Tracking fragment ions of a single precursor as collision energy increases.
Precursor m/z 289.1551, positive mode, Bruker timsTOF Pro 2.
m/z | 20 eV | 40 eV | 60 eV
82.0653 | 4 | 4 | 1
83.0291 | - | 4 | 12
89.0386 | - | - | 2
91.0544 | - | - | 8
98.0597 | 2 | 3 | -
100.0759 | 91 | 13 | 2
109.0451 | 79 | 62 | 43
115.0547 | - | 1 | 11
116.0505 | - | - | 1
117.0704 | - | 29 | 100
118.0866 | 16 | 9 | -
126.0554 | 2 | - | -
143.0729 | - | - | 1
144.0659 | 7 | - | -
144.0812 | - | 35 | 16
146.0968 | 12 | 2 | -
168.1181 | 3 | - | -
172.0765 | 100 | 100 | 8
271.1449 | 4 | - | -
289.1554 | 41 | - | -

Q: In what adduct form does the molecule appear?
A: [M+H]+
Q: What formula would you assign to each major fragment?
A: 172.0765 C11H10NO+; 146.0968 C10H12N+; 144.0812 C10H10N+; 118.0866 C5H12NO2+; 115.0547 C9H7+; 100.0759 C5H10NO+
Q: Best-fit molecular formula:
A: C16H20N2O3
Q: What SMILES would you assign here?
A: Cc1ccc2[nH]c(C(=O)N3CC(O)CC3CO)cc2c1C
